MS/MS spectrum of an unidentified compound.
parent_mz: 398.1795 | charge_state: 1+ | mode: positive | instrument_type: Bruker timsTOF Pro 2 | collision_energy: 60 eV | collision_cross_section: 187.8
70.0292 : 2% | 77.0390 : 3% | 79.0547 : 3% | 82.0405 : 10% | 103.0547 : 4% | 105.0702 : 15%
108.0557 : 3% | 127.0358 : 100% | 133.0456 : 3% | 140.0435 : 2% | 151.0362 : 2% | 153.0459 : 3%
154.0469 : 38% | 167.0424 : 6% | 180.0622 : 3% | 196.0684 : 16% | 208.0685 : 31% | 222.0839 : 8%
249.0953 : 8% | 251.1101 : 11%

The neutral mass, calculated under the [M+H]+ assumption, is 398.1795 - 1.0073 = 397.1722 Da.
92 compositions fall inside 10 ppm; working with C21H21F2N5O (+2.0 ppm; RDBE 13).
How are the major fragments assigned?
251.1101 C12H13F2N4+, loss of C9H9NO
249.0953 C12H11F2N4+, loss of C9H11NO
208.0685 C10H8F2N3+, loss of C11H14N2O
196.0684 C9H8F2N3+, loss of C12H14N2O
127.0358 C7H5F2+, loss of C14H17N5O
105.0702 C8H9+, loss of C13H13F2N5O
82.0405 C3H4N3+, loss of C18H18F2N2O
Substructure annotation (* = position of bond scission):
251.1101 *N1CCn2c(Cc3cccc(F)c3F)nnc2C1
249.0953 *N1CCn2c(Cc3cccc(F)c3F)nnc2C1
196.0684 *c1nnc(Cc2cccc(F)c2F)n1*
127.0358 *Cc1cccc(F)c1F
The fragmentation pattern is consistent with c1(CCNC(=O)N2CCn3c(Cc4cccc(F)c4F)nnc3C2)ccccc1, formula C21H21F2N5O.
